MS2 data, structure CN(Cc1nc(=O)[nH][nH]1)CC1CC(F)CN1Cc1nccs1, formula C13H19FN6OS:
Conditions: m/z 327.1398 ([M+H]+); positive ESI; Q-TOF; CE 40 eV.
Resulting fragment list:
DOMINANT (above 30% of base peak) | 98.0060 [C4H4NS+]; 112.0218 [C5H6NS+]; 114.0716 [C6H9FN+]; 199.0706 [C9H12FN2S+]
INTERMEDIATE (5-30%) | 80.0497 [C5H6N+]; 86.0060 [C3H4NS+]; 94.0654 [C6H8N+]; 116.0872 [C6H11FN+]; 141.0775 [C5H9N4O+]; 179.0640 [C9H11N2S+]; 201.0655
MINOR (below 5%) | 102.0711 [C5H9FN+]; 137.1075 [C8H13N2+]
CCS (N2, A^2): 168.9
